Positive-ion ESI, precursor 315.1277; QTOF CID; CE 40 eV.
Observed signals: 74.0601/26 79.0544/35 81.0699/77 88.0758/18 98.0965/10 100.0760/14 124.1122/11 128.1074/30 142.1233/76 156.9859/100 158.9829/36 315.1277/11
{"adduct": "[M+H]+", "neutral_mass": "314.1197", "precursor_ion": "C15H21ClFN2O2+", "formula": "C15H20ClFN2O2", "smiles": "O=C(NCC1CCCCN1CCO)c1cccc(Cl)c1F"}
